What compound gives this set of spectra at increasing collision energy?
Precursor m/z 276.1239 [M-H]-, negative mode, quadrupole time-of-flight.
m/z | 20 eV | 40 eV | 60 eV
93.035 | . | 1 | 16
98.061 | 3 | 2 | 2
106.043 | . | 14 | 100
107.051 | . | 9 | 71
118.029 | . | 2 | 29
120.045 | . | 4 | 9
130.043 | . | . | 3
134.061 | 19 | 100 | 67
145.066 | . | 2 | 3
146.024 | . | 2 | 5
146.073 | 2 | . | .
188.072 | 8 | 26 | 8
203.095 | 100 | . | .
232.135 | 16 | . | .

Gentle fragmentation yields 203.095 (C12H13NO2-) as the main ion, while stronger fragmentation makes 106.043 (C7H6O-) the main ion.
1. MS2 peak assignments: 232.135 C14H18NO2-; 203.095 C12H13NO2-; 188.072 C11H10NO2-; 134.061 C8H8NO-; 118.029 C7H4NO-; 107.051 C7H7O-; 106.043 C7H6O-; 93.035 C6H5O-
2. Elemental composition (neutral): C15H19NO4
3. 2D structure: CCOc1ccccc1CN(C)C(=O)C1(C(=O)O)CC1
